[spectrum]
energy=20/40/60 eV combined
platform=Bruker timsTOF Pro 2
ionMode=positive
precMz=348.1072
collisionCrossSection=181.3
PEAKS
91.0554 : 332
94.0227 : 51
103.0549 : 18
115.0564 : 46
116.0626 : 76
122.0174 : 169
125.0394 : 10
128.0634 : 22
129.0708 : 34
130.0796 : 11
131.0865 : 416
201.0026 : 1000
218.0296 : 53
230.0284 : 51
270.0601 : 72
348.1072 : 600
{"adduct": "[M+H]+", "formula": "C18H18FNO3S", "name": "1-(2-fluoro-5-methanesulfonylbenzoyl)-2-phenylpyrrolidine", "smiles": "CS(=O)(=O)c1ccc(F)c(C(=O)N2CCCC2c2ccccc2)c1"}
